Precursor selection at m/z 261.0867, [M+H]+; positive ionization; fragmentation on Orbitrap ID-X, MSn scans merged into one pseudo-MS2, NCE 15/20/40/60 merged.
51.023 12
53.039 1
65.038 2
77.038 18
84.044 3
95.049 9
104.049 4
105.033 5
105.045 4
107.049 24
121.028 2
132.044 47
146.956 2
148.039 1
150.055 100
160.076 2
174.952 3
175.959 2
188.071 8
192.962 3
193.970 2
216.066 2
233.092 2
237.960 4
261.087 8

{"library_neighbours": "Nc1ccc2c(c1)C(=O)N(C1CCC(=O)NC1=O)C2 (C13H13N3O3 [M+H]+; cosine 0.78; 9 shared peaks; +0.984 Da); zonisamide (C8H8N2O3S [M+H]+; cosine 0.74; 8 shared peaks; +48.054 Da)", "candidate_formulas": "C11H14F2N2OS (-0.3 ppm), C13H12N2O4 (-1.1 ppm), C14H13FN2S (+4.1 ppm), C8H15F3N2O2S (-4.7 ppm); 12 CHNOPSFCl formulas within 5 ppm", "formula": "C13H12N2O4", "fragments": "150.055 C8H8NO2+, 132.044 C8H6NO+, 107.049 C7H7O+, 77.038 C6H5+, 51.023 C4H3+", "smiles": "O=C1CCC(N2Cc3ccc(O)cc3C2=O)C(=O)N1", "name": "3-(6-hydroxy-1-oxoisoindolin-2-yl)piperidine-2,6-dione"}
